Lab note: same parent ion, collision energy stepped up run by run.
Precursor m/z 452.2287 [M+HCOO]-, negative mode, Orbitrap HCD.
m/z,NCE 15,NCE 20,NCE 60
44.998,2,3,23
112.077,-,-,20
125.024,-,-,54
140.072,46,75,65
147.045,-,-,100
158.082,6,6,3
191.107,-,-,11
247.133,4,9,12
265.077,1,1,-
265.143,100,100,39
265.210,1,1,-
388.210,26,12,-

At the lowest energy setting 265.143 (C15H21O4-) is the base peak; at the highest, 147.045 (C9H7O2-) is.
1. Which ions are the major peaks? 265.143 C15H21O4-; 247.133 C15H19O3-; 191.107 C12H15O2-; 147.045 C9H7O2-; 140.072 C7H10NO2-; 125.024 C6H5O3-; 112.077 C6H10NO-; 44.998 CHO2-
2. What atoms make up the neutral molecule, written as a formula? C22H33NO6
3. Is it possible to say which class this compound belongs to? Organoheterocyclic compounds > Naphthofurans
4. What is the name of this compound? Berkedrimane B
5. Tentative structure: C1=C2C(=O)OCC2(O)C2(C)C(OC(=O)C(NC(C)=O)C(C)C)CCC(C)(C)C2C1
